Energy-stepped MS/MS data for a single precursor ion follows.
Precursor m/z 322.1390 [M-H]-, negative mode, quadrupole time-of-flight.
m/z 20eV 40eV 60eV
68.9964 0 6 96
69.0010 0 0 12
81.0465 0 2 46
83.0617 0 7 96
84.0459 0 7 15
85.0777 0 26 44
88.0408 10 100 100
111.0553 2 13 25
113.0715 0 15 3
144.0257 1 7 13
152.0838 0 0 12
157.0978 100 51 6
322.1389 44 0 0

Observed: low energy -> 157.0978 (C7H13N2O2-) base peak; high energy -> 88.0408 (C3H6NO2-) base peak.
Fragmentation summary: 157.0978 C7H13N2O2-, 113.0715 C5H9N2O-, 111.0553 C5H7N2O-, 88.0408 C3H6NO2-, 85.0777 C4H9N2-, 84.0459 C4H6NO-, 83.0617 C4H7N2-, 68.9964 CF3-. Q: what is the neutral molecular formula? C13H20F3N3O3. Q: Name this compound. N-(1-cyclopropyl-2,2,2-trifluoroethyl)-4-(2-hydroxypropanoyl)piperazine-1-carboxamide. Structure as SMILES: C(=O)(NC(C1CC1)C(F)(F)F)N1CCN(C(=O)C(C)O)CC1.
